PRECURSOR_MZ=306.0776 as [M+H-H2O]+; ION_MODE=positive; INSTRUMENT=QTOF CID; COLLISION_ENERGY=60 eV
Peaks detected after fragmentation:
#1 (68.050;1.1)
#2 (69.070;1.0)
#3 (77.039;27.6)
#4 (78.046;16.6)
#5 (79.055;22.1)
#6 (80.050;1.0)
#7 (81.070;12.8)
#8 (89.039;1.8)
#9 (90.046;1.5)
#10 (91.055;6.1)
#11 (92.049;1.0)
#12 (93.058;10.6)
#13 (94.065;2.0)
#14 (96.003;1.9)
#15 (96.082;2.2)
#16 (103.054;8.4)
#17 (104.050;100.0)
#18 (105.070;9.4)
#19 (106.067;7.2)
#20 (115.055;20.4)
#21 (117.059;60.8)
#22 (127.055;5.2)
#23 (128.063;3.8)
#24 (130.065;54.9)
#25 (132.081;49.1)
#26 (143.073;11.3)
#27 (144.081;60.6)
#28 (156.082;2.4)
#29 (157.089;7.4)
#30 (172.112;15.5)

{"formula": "C13H16F3NO3S", "smiles": "O=S(=O)(c1ccccc1NCC1(O)CCCC1)C(F)(F)F"}
